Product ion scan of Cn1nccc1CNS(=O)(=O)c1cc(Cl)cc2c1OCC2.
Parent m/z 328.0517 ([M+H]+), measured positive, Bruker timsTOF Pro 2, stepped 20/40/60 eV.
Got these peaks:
328.052 [100] [C13H15ClN3O3S+]
95.061 [47] [C5H7N2+]
216.972 [19] [C8H6ClO3S+]
83.061 [19] [C4H7N2+]
110.072 [15] [C5H8N3+]
153.011 [11] [C8H6ClO+]
125.016 [10] [C7H6Cl+]
96.059 [7]
245.999 [4] [C9H9ClNO3S+]
81.046 [2] [C4H5N2+]
169.005 [2]
